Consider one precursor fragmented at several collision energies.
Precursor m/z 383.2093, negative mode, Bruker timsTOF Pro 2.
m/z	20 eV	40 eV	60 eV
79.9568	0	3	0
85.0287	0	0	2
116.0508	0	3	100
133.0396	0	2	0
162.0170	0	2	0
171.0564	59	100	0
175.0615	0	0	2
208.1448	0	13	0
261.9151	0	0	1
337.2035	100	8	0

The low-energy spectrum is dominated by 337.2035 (C20H25N4O-), the high-energy spectrum by 116.0508 (C8H6N-).
Adduct	[M+HCOO]-
Formula	C20H26N4O
Name	N-[(1H-indol-2-yl)methyl]-decahydro-1H-pyrrolo[3,4-a]indolizine-2-carboxamide
Smiles	O=C(NCc1cc2ccccc2[nH]1)N1CC2CN3CCCCC3C2C1
